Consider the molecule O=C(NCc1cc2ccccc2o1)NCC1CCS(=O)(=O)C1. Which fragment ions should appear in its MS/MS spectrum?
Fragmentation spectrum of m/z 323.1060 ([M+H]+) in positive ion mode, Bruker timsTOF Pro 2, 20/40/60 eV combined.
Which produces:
150.059 4
133.032 8
131.050 100
103.055 5
77.039 5
CCS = 172.3
